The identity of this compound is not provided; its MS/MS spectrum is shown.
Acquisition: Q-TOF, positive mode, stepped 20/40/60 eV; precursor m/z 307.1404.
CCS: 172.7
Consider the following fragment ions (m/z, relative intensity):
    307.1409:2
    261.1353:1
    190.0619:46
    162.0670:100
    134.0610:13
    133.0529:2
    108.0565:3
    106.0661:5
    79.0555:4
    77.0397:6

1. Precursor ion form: [M+H]+
2. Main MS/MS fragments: 190.0619 C9H8N3O2+, 162.0670 C8H8N3O+, 106.0661 C7H8N+
3. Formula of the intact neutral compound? C14H18N4O4
4. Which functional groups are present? carboxylic acid; amide; pyrazole; pyrimidine
5. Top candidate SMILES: N(C(=O)Cc1c(C)[nH]c2ccnn2c1=O)C(C(=O)O)C(C)C
